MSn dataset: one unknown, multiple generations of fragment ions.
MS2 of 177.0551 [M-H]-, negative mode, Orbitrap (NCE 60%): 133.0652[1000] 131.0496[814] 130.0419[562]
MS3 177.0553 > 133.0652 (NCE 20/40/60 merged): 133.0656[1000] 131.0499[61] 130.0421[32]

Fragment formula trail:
C10H9O3- -(CO2)-> C9H9O-
1. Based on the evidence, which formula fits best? C10H10O3
2. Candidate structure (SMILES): Cc1cccc2c1CC(C(=O)O)O2
